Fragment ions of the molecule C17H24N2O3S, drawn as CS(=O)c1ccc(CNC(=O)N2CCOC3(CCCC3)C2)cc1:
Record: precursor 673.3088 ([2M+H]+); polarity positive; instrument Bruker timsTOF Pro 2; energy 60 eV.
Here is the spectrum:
strong (>30%): 142.1228 [C8H16NO+]
medium (5-30%): 81.0705 [C6H9+] 153.0377 [C8H9OS+] 170.0639 [C8H12NOS+] 196.0427 [C9H10NO2S+] 337.1569 [C17H25N2O3S+]
weak (<5%): 107.0493 [C7H7O+]
